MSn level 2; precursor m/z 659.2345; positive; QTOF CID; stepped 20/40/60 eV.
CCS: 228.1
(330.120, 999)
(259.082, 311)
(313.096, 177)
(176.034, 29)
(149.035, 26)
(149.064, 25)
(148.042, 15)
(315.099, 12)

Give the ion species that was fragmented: [2M+H]+
Top-ranked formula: C15H15N5O4
Annotate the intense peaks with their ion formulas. 330.120 C15H16N5O4+
Functional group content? amide; benzene ring; pyrazole
Which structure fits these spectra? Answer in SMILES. NC(=O)CCn1ccc(NC(=O)Cn2c(=O)oc3ccccc32)n1
